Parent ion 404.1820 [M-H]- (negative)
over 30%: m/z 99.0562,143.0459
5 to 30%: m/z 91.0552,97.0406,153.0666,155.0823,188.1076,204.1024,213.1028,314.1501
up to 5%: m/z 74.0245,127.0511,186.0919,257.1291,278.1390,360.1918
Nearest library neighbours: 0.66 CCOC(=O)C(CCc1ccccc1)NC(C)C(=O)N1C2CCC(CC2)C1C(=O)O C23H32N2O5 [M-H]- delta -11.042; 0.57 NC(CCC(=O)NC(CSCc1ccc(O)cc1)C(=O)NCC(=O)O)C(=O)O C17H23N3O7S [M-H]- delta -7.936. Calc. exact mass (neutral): 405.1900. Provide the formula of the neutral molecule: C20H27N3O6. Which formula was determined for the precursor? C20H26N3O6-. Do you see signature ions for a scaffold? 74.0245 = glycinate. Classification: Carboxylic acids and derivatives / Amino acids, peptides, and analogues. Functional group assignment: carboxylic acid, ester, amide, imide, secondary amine, urea, benzene ring. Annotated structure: CCOC(=O)C(CCc1ccccc1)NC(C)C(=O)N1C(=O)N(C)CC1C(=O)O. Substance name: imidapril. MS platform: Orbitrap ID-X. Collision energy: 30% (normalized).
